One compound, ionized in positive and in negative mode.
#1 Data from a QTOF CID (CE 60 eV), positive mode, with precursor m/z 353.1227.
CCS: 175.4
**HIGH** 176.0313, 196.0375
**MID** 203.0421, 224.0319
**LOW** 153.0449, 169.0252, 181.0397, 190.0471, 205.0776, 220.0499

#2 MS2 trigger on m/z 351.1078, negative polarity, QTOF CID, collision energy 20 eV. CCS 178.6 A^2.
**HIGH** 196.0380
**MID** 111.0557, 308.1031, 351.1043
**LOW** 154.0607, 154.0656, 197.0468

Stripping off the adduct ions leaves 352.1154 from 353.1227 as [M+H]+; 352.1151 from 351.1078 as [M-H]-.
Determine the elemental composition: C16H15F3N4O2
Annotated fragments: from the [M+H]+ precursor, 224.0319 C11H5F3NO+, 203.0421 C11H5F2N2+, 196.0375 C10H5F3N+, 153.0449 C10H5N2+
Proposed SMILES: FC(F)(F)c1c(C(=O)NC2CCN(C(N)=O)C2)cnc2ccccc12
